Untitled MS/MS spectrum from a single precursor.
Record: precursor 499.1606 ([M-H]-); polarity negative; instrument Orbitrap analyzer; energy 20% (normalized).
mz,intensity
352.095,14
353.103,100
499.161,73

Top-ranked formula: C26H28O10. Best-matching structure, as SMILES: CC(C)=CCc1c(O)cc(O)c2c(=O)c(OC3OC(C)C(O)C(O)C3O)c(-c3ccc(O)cc3)oc12. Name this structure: Baohuoside II. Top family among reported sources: Berberidaceae.
